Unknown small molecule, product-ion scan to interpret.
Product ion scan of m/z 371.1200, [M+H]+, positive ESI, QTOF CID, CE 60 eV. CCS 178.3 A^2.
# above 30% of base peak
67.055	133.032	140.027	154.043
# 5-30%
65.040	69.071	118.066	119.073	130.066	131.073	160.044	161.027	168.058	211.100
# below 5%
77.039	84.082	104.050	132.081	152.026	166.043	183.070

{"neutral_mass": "370.1118", "precursor_ion": "C17H24ClN2O3S+", "fragments": "140.027 C7H7ClN+, 133.032 C5H9O2S+, 67.055 C5H7+", "formula": "C17H23ClN2O3S", "rdbe": "7", "groups": "amide, sulfone, aniline nitrogen, benzene ring, aryl chloride", "smiles": "O=C(C1CCS(=O)(=O)CC1)N1CCCN(c2ccccc2Cl)CC1"}
